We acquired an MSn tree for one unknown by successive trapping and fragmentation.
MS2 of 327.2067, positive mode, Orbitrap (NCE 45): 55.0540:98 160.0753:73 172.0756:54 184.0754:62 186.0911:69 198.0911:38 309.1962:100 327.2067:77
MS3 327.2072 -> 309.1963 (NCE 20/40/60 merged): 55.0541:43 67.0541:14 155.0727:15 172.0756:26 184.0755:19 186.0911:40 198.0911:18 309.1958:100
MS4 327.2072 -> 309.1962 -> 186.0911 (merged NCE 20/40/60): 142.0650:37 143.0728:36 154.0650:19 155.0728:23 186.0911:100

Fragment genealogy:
C20H27N2O2+ -(H2O)-> C20H25N2O+ -(C8H13N)-> C12H12NO+
adduct: [M+H]+
formula: C20H26N2O2
class: Alkaloids and derivatives / Cinchona alkaloids
np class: Alkaloids / Tryptophan alkaloids
smiles: CCC1CN2CCC1CC2C(O)c1ccnc2ccc(OC)cc12
name: hydroquinidine
main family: Rubiaceae
